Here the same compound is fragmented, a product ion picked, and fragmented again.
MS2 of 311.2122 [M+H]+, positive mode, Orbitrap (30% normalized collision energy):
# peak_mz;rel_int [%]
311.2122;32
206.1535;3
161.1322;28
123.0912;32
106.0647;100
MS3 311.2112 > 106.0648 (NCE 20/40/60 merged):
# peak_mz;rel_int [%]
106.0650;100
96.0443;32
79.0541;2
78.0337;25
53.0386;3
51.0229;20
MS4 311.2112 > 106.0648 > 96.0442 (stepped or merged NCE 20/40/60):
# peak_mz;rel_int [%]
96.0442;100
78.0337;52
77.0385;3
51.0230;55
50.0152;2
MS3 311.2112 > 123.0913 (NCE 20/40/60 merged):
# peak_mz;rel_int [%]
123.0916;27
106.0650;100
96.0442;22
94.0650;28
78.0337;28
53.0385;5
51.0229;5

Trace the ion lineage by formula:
C20H27N2O+ -(C13H19NO)-> C7H8N+
C20H27N2O+ -(C13H16O)-> C7H11N2+
- Identify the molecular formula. C20H26N2O
- What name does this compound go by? 2-[4-(2-methylpropyl)phenyl]-N-[2-(pyridin-2-yl)ethyl]propanamide
- SMILES: CC(C)Cc1ccc(C(C)C(=O)NCCc2ccccn2)cc1
